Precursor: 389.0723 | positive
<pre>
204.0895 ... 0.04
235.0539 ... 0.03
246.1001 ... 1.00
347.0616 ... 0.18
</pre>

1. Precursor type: [M+H]+
2. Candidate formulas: C19H17ClN2O3S (+0.5 ppm), C25H9FN2O2 (+0.6 ppm), C18H17N2O4PS (+0.9 ppm), C16H18ClFN2O4S (-2.5 ppm); 111 CHNOPSFCl formulas within 5 ppm
3. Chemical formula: C19H17ClN2O3S
4. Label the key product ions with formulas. 347.0616 C17H16ClN2O2S+; 246.1001 C13H14N2O3+; 204.0895 C11H12N2O2+
5. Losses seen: C2H2O (ketene) to 347.0616
6. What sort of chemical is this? Indolyl carboxylic acids and derivatives
7. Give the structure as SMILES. CC(=O)Nc1cccc2c1c(Sc1ccc(Cl)cc1)c(C)n2CC(=O)O
8. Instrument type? Orbitrap ID-X
9. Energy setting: NCE 20
